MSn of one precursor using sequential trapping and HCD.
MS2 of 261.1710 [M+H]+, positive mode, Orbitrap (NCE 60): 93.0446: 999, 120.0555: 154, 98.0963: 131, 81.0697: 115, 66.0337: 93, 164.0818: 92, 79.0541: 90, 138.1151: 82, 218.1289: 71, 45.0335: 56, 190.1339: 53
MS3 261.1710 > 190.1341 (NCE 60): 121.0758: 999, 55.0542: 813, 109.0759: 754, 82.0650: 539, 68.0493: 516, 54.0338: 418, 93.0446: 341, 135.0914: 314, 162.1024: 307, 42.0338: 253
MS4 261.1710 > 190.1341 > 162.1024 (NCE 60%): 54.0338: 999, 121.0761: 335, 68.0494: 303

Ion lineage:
C14H21N4O+ -(C3H5NO)-> C11H16N3+ -(C2H4)-> C9H12N3+
1. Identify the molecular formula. C14H20N4O
2. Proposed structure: Cc1nccc(C(=O)N2CCN3CCCCC3C2)n1
